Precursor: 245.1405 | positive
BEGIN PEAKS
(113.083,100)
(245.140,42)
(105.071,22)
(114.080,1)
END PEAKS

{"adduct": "[M+H]+", "candidate_formulas": "C13H16N4O (+3.3 ppm), C13H24S2 (+5.2 ppm), C12H20O5 (+8.8 ppm); 9 CHNOPSFCl formulas within 10 ppm", "formula": "C13H16N4O", "smiles": "Cc1nnc(NC(=O)C(C)c2ccccc2)n1C", "instrument": "Bruker timsTOF Pro 2", "collision_energy": "20 eV", "ccs": "154.6"}
